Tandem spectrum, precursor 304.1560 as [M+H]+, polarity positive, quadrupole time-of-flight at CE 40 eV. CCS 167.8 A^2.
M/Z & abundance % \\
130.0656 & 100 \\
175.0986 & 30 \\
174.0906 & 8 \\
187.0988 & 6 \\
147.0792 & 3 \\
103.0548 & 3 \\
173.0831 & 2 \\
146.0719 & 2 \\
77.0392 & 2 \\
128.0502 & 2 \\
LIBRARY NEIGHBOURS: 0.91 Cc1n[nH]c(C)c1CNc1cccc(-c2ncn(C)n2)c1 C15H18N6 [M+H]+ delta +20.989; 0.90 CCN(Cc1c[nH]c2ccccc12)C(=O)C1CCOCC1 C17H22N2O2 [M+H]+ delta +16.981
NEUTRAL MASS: 303.1484
CANDIDATE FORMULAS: C18H17N5 (+1.1 ppm), C14H22FNO5 (+1.7 ppm), C15H18FN5O (-2.7 ppm), C14H23ClFN3O (-8.7 ppm); 22 CHNOPSFCl formulas within 10 ppm
FORMULA: C18H17N5
SMILES: Cn1cnnc1-c1cccc(NCc2cccc3cc[nH]c23)c1
NAME: N-[(1H-indol-7-yl)methyl]-3-(4-methyl-4H-1,2,4-triazol-3-yl)aniline
